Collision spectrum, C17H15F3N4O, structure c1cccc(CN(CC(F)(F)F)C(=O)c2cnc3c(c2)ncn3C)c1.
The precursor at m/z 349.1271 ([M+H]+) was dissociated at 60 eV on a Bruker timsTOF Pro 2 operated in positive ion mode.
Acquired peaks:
|m/z (Th)|abundance|
|---:|---:|
|91.055|11|
|92.037|3|
|106.053|5|
|132.056|14|
|133.064|100|
|159.067|6|
|160.051|2|
|161.083|3|
|162.067|2|
|168.038|3|
|183.061|8|
|189.078|18|
|257.064|3|
Ion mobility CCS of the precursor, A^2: 180.0
